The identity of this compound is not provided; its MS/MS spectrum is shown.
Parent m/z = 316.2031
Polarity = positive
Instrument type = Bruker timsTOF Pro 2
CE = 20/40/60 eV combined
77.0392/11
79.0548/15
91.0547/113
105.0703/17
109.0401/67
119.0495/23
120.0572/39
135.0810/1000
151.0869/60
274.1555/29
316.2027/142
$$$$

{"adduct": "[M+H]+", "formula": "C18H25N3O2", "smiles": "COc1ccc(CN(C)C(=O)c2cn(C(C)C)nc2C)cc1C"}
